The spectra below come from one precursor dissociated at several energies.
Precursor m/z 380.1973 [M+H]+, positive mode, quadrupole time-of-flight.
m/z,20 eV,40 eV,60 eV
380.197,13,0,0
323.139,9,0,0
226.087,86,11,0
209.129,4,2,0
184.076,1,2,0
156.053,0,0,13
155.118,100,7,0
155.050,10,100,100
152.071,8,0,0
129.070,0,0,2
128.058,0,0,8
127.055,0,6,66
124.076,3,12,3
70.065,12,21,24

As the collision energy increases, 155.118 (C8H15N2O+) gives way to 155.050 (C11H7O+) as the dominant ion.
Question: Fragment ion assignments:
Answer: 226.087 C14H12NO2+, 155.118 C8H15N2O+, 155.050 C11H7O+, 127.055 C10H7+, 124.076 C7H10NO+, 70.065 C4H8N+
Question: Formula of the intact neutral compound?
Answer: C22H25N3O3
Question: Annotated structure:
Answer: O=C(NCCC(=O)N1CCCC1C(=O)NC1CC1)c1ccc2ccccc2c1
